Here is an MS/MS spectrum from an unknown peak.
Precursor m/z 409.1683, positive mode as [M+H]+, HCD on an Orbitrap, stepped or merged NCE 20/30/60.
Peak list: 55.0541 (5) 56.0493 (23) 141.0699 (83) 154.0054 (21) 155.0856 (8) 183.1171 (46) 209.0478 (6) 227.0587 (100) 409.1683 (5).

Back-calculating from [M+H]+, 409.1683 - 1.0073 yields a neutral mass of 408.1610 Da.
Of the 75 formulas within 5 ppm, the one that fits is C24H25ClN2O2 (+1.4 ppm, RDBE 13).
Subformula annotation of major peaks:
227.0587 C10H12ClN2O2+, loss of C14H14
209.0478 C10H10ClN2O+, loss of C14H16O
183.1171 C14H15+, loss of C10H11ClN2O2
154.0054 C7H5ClNO+, loss of C17H21NO
141.0699 C11H9+, loss of C13H17ClN2O2
56.0493 C3H6N+, loss of C21H20ClNO2
55.0541 C4H7+, loss of C20H19ClN2O2
Pieces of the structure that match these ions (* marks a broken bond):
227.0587 *NCC(O)COc1cccc(Cl)c1C#N
209.0478 *NCC(*)COc1cccc(Cl)c1C#N
183.1171 *C(C)(C)Cc1ccc2ccccc2c1
154.0054 *Oc1cccc(Cl)c1C#N
Conclusion: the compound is c1(CC(C)(C)NCC(O)COc2cccc(Cl)c2C#N)ccc2ccccc2c1, formula C24H25ClN2O2.
Superclass/class: Benzenoids > Naphthalenes
